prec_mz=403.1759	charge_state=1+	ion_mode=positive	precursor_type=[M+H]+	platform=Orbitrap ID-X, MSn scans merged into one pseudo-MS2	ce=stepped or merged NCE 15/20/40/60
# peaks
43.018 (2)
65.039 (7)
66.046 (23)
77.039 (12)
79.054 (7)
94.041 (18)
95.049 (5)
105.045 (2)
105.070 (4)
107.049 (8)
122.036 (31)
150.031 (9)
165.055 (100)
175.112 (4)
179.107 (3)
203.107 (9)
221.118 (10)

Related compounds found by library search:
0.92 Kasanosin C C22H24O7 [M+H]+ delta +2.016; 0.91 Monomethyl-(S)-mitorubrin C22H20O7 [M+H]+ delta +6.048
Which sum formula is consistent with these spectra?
C22H26O7
Peak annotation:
221.118 C13H17O3+; 203.107 C13H15O2+; 165.055 C9H9O3+; 150.031 C8H6O3+; 122.036 C7H6O2+; 94.041 C6H6O+; 77.039 C6H5+; 66.046 C5H6+
